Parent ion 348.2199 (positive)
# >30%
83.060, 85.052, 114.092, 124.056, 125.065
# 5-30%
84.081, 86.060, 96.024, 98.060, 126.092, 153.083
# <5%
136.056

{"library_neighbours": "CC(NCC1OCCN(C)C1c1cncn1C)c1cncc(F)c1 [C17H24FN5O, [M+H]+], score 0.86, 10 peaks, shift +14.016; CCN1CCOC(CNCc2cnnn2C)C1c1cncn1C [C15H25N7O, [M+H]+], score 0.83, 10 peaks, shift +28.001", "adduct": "[M+H]+", "neutral_mass": "347.2121", "formula": "C18H26FN5O", "smiles": "CCN1CCOC(CNC(C)c2cncc(F)c2)C1c1cncn1C", "instrument": "Bruker timsTOF Pro 2", "collision_energy": "60 eV", "ccs": "178.2"}
